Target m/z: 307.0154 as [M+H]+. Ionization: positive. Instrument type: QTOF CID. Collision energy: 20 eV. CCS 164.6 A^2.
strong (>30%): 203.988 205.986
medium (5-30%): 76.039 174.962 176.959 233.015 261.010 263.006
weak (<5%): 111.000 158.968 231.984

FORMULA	C10H11ClN2O5S
GROUPS	carboxylic acid; amide; sulfonamide; benzene ring; aryl chloride
SMILES	O=C(O)CNC(=O)CNS(=O)(=O)c1ccccc1Cl
NAME	2-[2-(2-chlorobenzenesulfonamido)acetamido]acetic acid
